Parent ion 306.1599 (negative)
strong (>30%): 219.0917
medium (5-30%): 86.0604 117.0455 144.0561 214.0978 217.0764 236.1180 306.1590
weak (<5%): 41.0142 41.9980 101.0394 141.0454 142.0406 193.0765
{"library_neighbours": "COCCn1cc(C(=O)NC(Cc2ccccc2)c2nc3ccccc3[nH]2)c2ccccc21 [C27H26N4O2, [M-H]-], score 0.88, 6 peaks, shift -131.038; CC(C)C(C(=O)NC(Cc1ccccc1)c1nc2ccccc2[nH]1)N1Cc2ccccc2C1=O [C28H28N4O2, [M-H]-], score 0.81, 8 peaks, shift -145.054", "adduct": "[M-H]-", "formula": "C19H21N3O", "fragments": "236.1180 C15H14N3-, 219.0917 C15H11N2-, 217.0764 C15H9N2-, 214.0978 C12H12N3O-, 144.0561 C8H6N3-, 142.0406 C8H4N3-, 117.0455 C7H5N2-, 86.0604 C4H8NO-", "diagnostic_ions": "41.9980 = cyanate", "groups": "amide; benzene ring; imidazole", "smiles": "CC(C)C(=O)NC(Cc1ccccc1)c1nc2ccccc2[nH]1", "name": "N-[1-(1H-benzimidazol-2-yl)-2-phenylethyl]-2-methylpropanamide", "instrument": "Orbitrap ID-X, MSn scans merged into one pseudo-MS2", "collision_energy": "merged NCE 20/30/40/60"}
